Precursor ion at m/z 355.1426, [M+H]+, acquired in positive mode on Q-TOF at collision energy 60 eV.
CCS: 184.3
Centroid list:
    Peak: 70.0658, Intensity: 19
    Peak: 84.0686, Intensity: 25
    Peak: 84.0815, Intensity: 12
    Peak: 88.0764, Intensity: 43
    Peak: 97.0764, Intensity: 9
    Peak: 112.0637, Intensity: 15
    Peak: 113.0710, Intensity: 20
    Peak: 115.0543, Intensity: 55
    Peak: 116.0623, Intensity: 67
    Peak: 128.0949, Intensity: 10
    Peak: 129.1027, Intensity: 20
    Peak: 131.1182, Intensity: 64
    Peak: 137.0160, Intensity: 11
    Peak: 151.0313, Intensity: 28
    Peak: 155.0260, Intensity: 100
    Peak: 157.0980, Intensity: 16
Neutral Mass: 354.1346
Precursor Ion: C17H24ClN2O4+
Fragments: 155.0260 C8H8ClO+, 151.0313 C9H8Cl+, 131.1182 C6H15N2O+, 116.0623 C9H8+, 115.0543 C9H7+, 113.0710 C5H9N2O+, 88.0764 C4H10NO+, 84.0686 C4H8N2+
Formula: C17H23ClN2O4
Rdbe: 7
Groups: carboxylic acid, amide, alcohol, tertiary amine, benzene ring, piperazine, aryl chloride
Smiles: CC(CC(=O)N1CCN(CCO)CC1)(C(=O)O)c1ccc(Cl)cc1
